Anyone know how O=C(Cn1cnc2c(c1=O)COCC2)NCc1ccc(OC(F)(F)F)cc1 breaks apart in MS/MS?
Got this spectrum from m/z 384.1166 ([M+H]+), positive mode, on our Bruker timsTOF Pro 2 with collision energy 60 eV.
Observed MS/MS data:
Tall [> 30 %]:
175.037 123.056
Medium [5–30 %]:
153.066 109.045 96.045
Short [≤ 5 %]:
135.056
Ion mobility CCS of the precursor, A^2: 191.7
